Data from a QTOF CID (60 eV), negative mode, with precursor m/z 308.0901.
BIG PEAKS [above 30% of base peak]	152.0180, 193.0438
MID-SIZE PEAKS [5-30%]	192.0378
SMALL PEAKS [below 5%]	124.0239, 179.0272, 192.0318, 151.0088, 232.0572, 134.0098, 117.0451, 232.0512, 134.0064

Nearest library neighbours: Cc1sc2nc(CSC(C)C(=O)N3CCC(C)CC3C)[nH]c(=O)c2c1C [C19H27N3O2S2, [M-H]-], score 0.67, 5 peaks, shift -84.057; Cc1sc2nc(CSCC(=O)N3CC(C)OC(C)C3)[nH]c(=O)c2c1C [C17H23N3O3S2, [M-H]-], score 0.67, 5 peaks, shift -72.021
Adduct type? [M-H]-
Formula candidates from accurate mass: C14H19N3OS2 (+1.4 ppm), C8H17Cl2N9 (-3.3 ppm), C9H11F4N7O (+4.1 ppm), C13H24ClNOS2 (-4.6 ppm); 50 CHNOPSFCl formulas within 10 ppm
Write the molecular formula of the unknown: C14H19N3OS2
Fragmentation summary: 193.0438 C9H9N2OS-; 179.0272 C8H7N2OS-
Propose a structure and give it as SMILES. Cc1sc2nc(CN(C)C3CCSC3)[nH]c(=O)c2c1C
